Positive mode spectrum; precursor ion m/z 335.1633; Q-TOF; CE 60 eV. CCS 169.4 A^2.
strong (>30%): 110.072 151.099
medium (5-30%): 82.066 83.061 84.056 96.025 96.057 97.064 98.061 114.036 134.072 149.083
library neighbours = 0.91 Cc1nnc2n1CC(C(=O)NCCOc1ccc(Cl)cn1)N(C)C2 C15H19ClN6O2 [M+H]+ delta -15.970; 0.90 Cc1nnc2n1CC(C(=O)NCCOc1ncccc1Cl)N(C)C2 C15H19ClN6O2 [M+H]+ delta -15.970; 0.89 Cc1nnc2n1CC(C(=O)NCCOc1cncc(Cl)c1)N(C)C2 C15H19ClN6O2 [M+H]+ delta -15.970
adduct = [M+H]+
candidate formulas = C15H19FN6O2 (+2.0 ppm), C15H28ClN2O2P (-5.0 ppm), C23H20F2 (+8.1 ppm); 48 CHNOPSFCl formulas within 10 ppm
formula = C15H19FN6O2
smiles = Cc1nnc2n1CC(C(=O)NCCOc1ncccc1F)N(C)C2
